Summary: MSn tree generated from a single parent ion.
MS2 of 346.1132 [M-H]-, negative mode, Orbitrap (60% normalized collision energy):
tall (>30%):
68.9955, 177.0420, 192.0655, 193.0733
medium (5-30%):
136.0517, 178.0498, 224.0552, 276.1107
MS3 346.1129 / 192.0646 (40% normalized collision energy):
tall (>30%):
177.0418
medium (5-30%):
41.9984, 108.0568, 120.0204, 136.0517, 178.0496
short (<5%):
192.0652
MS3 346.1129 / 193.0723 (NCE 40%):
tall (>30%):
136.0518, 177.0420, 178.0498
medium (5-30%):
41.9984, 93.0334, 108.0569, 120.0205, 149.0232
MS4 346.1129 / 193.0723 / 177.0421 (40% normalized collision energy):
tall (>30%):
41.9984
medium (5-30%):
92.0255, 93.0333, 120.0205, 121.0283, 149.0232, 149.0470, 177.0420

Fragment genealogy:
C13H15F3N5O3-, minus C5H6F3NO gives C8H9N4O2-, minus CH4 gives C7H5N4O2-
1. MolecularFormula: C13H16F3N5O3
2. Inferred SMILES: Cn1c(=O)c2[nH]c(CN3CCC(O)(C(F)(F)F)C3)nc2n(C)c1=O
